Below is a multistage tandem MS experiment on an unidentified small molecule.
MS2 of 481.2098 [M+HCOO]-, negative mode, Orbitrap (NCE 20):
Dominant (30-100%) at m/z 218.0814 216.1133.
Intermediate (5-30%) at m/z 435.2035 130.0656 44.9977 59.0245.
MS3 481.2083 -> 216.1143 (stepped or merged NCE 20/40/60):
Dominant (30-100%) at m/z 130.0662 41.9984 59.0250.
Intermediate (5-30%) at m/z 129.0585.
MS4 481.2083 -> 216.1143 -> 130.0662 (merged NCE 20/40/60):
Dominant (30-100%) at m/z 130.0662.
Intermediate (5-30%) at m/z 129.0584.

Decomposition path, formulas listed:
C25H29N4O6- -(C13H15NO5)-> C12H14N3O- -(C3H6N2O)-> C9H8N-
1. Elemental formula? C24H28N4O4
2. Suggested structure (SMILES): COc1ccc(N2CC(NC(=O)NCCn3c(C)cc4ccccc43)CC2=O)cc1OC
